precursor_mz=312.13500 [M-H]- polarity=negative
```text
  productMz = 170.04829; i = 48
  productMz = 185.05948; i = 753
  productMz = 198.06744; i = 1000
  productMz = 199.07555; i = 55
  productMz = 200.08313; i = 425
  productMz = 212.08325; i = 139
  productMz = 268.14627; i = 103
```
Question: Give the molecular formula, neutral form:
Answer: C17H19N3O3
Question: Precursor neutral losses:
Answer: CO2 (carbon dioxide) to 268.14627
Question: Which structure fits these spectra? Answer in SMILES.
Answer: COc1ccc(-c2cc(N3CCCC(C(=O)O)C3)ncn2)cc1
Question: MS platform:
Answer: Orbitrap ID-X
Question: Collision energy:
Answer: NCE 60%
